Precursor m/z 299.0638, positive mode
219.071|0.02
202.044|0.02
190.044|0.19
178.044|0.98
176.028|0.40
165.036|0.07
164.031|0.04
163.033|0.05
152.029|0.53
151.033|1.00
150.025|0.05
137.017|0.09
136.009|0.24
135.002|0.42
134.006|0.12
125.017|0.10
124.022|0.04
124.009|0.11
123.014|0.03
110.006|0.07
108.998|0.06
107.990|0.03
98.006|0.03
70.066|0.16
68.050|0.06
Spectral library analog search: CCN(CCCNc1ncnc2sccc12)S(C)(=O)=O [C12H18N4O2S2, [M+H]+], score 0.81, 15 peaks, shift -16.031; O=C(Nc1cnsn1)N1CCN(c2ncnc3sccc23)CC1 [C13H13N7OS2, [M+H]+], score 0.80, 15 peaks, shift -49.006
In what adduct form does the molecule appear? [M+H]+
Enter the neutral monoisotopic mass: 298.0558
Best-fit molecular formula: C11H14N4O2S2
Which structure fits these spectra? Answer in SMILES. CS(=O)(=O)N1CCC(Nc2ncnc3sccc23)C1
MS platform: Bruker timsTOF Pro 2
Energy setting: 60 eV
CCS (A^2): 162.1
